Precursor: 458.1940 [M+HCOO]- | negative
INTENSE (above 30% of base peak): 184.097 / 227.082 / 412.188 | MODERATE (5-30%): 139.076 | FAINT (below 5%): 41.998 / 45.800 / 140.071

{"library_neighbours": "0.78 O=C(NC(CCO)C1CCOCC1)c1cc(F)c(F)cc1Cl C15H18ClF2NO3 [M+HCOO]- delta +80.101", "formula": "C22H27N3O5", "fragments": "412.188 C22H26N3O5-, 227.082 C13H11N2O2-, 184.097 C9H14NO3-", "groups": "amide, alcohol, urea, benzene ring", "smiles": "NC(=O)c1ccccc1Oc1ccc(NC(=O)NC(CCO)C2CCOCC2)cc1", "instrument": "Orbitrap ID-X", "collision_energy": "NCE 15"}
